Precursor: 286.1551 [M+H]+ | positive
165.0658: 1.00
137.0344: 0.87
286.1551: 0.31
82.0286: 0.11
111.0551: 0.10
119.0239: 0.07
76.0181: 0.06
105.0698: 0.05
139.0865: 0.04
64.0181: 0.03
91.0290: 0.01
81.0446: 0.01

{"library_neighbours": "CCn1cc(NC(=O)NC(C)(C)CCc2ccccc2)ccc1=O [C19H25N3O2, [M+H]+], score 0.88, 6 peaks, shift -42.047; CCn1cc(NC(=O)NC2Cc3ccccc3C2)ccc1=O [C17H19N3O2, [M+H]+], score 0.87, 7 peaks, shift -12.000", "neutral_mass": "285.1477", "candidate_formulas": "C16H19N3O2 (+0.3 ppm), C8H23N5O4S (+2.6 ppm), C11H22F3N3S (-2.9 ppm), C11H19F4N3O (+4.9 ppm); 11 CHNOPSFCl formulas within 5 ppm", "formula": "C16H19N3O2", "precursor_ion": "C16H20N3O2+", "fragments": "165.0658 C8H9N2O2+, 137.0344 C6H5N2O2+, 111.0551 C5H7N2O+", "smiles": "CCn1cc(NC(=O)NC(C)c2ccccc2)ccc1=O", "instrument": "Orbitrap ID-X, MSn scans merged into one pseudo-MS2", "collision_energy": "merged NCE 20/30/40/60"}
